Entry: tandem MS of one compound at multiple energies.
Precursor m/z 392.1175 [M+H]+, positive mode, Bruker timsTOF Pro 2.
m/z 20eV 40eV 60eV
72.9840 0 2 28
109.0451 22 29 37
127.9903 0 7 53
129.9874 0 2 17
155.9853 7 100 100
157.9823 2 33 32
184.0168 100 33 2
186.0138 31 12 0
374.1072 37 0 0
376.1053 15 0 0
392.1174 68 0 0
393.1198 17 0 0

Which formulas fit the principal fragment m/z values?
374.1072 C19H18ClFN3O2+; 127.9903 C5H3ClNO+; 109.0451 C7H6F+
What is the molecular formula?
C19H19ClFN3O3
Annotation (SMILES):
CCOc1ncc(C(=O)NC2CCN(Cc3ccc(F)cc3)C2=O)cc1Cl
